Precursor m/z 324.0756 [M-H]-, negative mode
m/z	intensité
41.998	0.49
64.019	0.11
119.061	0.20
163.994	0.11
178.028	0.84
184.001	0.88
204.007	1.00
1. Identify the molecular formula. C15H11F4N3O
2. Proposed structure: O=C(Nc1ccc(F)c(C(F)(F)F)c1)c1cc(C2CC2)ncn1
3. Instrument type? Orbitrap ID-X
4. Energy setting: NCE 60
